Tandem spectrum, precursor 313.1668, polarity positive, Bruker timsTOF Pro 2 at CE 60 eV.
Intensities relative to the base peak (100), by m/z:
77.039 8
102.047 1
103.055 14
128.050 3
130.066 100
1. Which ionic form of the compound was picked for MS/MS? [M+H]+
2. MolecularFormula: C17H20N4O2
3. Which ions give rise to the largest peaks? 130.066 C9H8N+; 77.039 C6H5+
4. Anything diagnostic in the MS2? 77.039 = phenyl
5. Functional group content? tertiary amine; benzene ring; indole; morpholine
6. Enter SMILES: Cc1noc(C2CN(Cc3cccc4[nH]ccc34)CC(C)O2)n1
